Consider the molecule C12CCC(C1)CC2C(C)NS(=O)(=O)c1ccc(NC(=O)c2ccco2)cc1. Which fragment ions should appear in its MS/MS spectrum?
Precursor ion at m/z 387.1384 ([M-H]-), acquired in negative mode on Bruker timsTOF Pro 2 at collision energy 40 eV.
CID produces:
```text
> 118.030 / 2.1 C7H4NO-
> 181.992 / 3.7 C7H4NO3S-
> 185.048 / 36.1 C11H7NO2-
> 197.003 / 2.4 C7H5N2O3S-
> 201.043 / 6.6
> 255.150 / 4.4
> 276.106 / 13.2 C15H18NO2S-
> 293.133 / 3.1 C15H21N2O2S-
> 319.112 / 100.0 C16H19N2O3S-
> 387.139 / 43.0 C20H23N2O4S-
```
